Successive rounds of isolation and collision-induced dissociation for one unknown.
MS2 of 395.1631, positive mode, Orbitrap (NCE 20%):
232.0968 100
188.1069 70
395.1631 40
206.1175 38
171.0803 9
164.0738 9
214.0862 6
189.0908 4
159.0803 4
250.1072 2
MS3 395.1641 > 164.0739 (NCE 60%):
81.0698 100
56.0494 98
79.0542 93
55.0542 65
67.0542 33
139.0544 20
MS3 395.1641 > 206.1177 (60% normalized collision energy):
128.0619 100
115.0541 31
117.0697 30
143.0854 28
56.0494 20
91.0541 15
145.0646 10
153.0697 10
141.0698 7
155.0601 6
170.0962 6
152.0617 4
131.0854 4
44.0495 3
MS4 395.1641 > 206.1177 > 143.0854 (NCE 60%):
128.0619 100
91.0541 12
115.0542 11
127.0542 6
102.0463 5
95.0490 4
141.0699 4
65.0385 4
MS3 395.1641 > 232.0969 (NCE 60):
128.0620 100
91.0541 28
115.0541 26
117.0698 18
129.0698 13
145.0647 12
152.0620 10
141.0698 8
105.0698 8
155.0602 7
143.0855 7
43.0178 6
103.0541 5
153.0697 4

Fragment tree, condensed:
C19H27N2O5S+ -(C13H13NO3)-> C6H14NO2S+
C19H27N2O5S+ -(C7H11NO3S)-> C12H16NO2+ -(CH5NO2)-> C11H11+
C19H27N2O5S+ -(C6H13NO2S)-> C13H14NO3+
Q: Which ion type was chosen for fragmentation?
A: [M+H]+
Q: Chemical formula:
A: C19H26N2O5S
Q: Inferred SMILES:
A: O=C(O)c1ccccc1C1CCN(C(=O)NCC2CCCCS2(=O)=O)CC1
